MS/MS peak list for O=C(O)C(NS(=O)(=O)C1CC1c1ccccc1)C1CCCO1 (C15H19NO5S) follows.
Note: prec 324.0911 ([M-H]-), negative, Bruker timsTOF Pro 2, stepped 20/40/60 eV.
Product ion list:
|mass/charge|Height [%]|ion|
|:-:|:-:|:-:|
|98.061|3|C5H8NO-|
|100.077|16|C5H10NO-|
|117.071|7|C9H9-|
|164.039|7|C5H10NO3S-|
|181.034|34|C9H9O2S-|
|280.102|100|C14H18NO3S-|
|324.092|39|C15H18NO5S-|
